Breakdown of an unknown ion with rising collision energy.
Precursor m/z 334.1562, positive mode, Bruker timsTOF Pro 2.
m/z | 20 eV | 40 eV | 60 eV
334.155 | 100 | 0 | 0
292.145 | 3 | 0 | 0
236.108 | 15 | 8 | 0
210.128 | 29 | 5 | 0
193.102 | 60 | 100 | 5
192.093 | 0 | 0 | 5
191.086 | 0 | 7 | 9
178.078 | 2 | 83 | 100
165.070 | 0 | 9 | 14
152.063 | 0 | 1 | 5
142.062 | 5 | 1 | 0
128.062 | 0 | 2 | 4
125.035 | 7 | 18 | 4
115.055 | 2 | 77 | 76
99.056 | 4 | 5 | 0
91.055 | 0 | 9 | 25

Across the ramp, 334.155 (C20H20N3O2+) is the base peak at the low end and 178.078 (C14H10+) at the high end.
1. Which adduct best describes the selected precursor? [M+H]+
2. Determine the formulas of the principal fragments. 236.108 C16H14NO+; 210.128 C15H16N+; 193.102 C15H13+; 178.078 C14H10+; 165.070 C13H9+; 125.035 C5H5N2O2+; 115.055 C9H7+; 91.055 C7H7+
3. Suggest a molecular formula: C20H19N3O2
4. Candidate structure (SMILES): Cc1cc(NC(=O)N2Cc3ccccc3C(c3ccccc3)C2)no1
